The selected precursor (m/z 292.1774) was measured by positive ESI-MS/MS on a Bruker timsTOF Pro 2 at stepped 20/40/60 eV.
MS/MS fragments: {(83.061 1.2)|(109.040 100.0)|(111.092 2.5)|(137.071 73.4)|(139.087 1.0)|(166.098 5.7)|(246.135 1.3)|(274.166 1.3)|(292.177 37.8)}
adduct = [M+H]+
formula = C14H21N5O2
smiles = CCn1nc(C)cc1C(=O)NCc1noc(C(C)(C)C)n1
